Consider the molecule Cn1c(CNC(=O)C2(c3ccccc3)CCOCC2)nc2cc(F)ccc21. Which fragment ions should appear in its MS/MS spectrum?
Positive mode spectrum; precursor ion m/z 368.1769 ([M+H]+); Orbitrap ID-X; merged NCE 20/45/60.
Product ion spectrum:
91.0540 100 [C7H7+] | 368.1767 77 [C21H23FN3O2+] | 163.0666 74 [C9H8FN2+] | 131.0855 63 [C10H11+] | 143.0855 63 [C11H11+] | 161.0961 52 [C11H13O+] | 105.0697 47 [C8H9+] | 117.0698 43 [C9H9+] | 128.0620 20 | 103.0540 20 [C8H7+] | 83.0490 11 [C5H7O+] | 180.0932 9 [C9H11FN3+]
